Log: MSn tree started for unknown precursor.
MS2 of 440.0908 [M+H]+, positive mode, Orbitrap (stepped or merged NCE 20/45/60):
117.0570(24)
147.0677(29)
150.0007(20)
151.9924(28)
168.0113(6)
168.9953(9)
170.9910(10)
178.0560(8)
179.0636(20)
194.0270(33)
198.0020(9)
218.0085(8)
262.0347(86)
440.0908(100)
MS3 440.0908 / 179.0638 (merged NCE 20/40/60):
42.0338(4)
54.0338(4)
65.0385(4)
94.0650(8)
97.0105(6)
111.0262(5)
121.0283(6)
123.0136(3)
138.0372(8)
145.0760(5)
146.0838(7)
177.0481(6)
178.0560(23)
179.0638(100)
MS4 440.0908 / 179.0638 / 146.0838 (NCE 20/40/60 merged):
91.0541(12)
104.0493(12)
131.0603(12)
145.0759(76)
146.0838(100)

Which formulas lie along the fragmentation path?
C19H20F2N3O3S2+, minus C10H9F2NO3S gives C9H11N2S+, minus HS gives C9H10N2+
1. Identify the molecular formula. C19H19F2N3O3S2
2. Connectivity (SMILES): Cc1nn(CCNC(=O)c2ccccc2S(=O)(=O)C(F)F)c(C)c1-c1ccsc1
